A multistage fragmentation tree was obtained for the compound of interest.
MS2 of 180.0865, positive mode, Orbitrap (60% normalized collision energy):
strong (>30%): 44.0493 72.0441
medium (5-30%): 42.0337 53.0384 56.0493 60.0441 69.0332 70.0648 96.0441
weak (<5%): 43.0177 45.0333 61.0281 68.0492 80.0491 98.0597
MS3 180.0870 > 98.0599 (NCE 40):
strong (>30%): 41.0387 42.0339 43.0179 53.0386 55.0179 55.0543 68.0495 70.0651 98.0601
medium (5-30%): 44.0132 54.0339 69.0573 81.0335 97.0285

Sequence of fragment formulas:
C6H14NO5+ -(CH6O4)-> C5H8NO+
adduct: [M+H]+
formula: C6H13NO5
smiles: C1(N)C(O)OC(CO)C(O)C1O
name: D-Galactosamine
reported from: Escherichia coli
